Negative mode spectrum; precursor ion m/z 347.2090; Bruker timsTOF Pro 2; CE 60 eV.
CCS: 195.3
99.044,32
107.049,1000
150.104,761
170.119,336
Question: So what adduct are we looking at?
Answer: [M-H]-
Question: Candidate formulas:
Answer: C18H28N4O3 (+0.4 ppm), C12H29N8O2P (+3.4 ppm), C16H27F3N4O (+7.4 ppm), C18H28F4N2 (-7.4 ppm); 20 CHNOPSFCl formulas within 10 ppm
Question: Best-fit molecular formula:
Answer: C18H28N4O3
Question: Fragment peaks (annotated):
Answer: 170.119 C9H16NO2-, 150.104 C8H12N3-, 107.049 C7H7O-, 99.044 C5H7O2-
Question: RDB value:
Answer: 7
Question: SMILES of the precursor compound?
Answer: CC(C)Cc1ncc(NC(=O)NC(C)C2CC(C(=O)O)C2(C)C)cn1
